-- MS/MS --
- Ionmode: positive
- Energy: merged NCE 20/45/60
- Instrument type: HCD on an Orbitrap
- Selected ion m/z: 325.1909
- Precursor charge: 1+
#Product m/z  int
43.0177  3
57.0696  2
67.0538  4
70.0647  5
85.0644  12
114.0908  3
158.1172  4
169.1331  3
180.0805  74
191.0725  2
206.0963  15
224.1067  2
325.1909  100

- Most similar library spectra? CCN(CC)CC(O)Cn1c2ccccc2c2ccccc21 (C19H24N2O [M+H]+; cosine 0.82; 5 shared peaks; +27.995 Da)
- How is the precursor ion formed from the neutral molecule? [M+H]+
- Monoisotopic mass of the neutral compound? 324.1838
- Which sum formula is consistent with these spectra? C20H24N2O2
- Major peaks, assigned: 206.0963 C15H12N+, 180.0805 C13H10N+, 158.1172 C8H16NO2+, 85.0644 C5H9O+, 70.0647 C4H8N+, 67.0538 C5H7+
- Do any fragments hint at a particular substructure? 57.0696 = butyl cation
- Propose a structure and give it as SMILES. C1(CNCC(O)Cn2c3ccccc3c3ccccc32)CCCO1
